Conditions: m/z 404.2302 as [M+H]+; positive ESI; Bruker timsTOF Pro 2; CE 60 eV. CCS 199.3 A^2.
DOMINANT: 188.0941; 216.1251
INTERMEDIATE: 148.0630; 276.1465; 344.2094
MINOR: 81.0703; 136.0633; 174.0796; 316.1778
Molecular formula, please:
C20H29N5O4
Structural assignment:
n1cn(CC2(CO)CCOCC2)c2ncnc(N3CCCC(C)(C(=O)OC)C3)c12
